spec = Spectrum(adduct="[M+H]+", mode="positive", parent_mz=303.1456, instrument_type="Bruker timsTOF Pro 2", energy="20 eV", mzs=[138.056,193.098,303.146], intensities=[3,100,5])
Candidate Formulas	C15H18N4O3 (+1.4 ppm), C14H22O7 (+5.9 ppm), C9H20F2N4O5 (-6.1 ppm), C7H23ClN8OS (-6.9 ppm), C9H23ClN4O5 (+8.7 ppm); 33 CHNOPSFCl formulas within 10 ppm
Formula	C15H18N4O3
Smiles	O=C(c1ccoc1)N1CCN(Cc2nnc(C3CC3)o2)CC1
